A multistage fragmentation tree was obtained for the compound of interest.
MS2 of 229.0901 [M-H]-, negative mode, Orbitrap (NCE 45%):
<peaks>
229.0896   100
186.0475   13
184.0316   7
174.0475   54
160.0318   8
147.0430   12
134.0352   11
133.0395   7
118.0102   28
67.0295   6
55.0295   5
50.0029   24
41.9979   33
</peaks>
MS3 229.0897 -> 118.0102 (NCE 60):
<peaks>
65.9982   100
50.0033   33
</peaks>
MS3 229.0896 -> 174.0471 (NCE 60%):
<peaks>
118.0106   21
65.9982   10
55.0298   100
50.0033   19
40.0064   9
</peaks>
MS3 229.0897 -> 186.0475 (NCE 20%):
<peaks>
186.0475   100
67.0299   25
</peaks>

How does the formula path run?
C9H11F2N4O- -(C2H5N)-> C7H6F2N3O-
Identify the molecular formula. C9H12F2N4O. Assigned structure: O=c1cc(C(F)F)[nH]c(N2CCNCC2)n1.
